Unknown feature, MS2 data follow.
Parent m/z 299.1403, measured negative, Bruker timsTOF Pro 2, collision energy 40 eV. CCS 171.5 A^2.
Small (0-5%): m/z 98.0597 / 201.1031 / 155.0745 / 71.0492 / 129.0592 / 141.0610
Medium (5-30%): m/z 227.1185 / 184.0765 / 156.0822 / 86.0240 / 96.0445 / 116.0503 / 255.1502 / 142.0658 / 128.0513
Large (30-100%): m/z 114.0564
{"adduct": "[M-H]-", "formula": "C17H20N2O3", "groups": "carboxylic acid; amide; benzene ring; indole", "smiles": "c1[nH]c2ccccc2c1CCCC(=O)NC1(C(=O)O)CCC1"}
